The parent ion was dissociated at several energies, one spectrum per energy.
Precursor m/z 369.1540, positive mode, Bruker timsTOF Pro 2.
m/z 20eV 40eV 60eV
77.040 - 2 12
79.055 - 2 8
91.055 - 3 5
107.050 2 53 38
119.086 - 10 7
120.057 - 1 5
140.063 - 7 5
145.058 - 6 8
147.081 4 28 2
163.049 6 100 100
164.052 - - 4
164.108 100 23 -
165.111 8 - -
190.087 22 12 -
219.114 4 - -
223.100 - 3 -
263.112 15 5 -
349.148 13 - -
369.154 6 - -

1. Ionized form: [M+H]+
2. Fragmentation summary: 349.148 C17H19F2N4O2+, 263.112 C10H14F3N4O+, 190.087 C11H12NO2+, 163.049 C6H6F3N2+
3. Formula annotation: C17H19F3N4O2
4. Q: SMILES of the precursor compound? CC1CN(C(=O)NCc2cn(C)nc2C(F)(F)F)Cc2ccccc2O1
